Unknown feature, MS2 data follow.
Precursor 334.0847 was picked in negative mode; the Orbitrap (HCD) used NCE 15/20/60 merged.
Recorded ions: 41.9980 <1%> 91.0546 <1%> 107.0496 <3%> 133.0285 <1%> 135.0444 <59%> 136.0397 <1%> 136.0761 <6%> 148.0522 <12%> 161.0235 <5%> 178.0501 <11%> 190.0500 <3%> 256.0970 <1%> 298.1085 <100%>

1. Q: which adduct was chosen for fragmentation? [M+Cl]-
2. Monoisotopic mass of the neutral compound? 299.1158
3. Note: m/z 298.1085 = C17H16NO4-
4. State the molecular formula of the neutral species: C17H17NO4
5. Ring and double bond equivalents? 10
6. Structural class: Cinnamic acids and derivatives
7. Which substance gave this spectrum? n-trans-caffeoyltyramine
8. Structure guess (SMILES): O=C(C=Cc1ccc(O)c(O)c1)NCCc1ccc(O)cc1
9. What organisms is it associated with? Lycium chinense, Limoniastrum guyonianum and 4 more
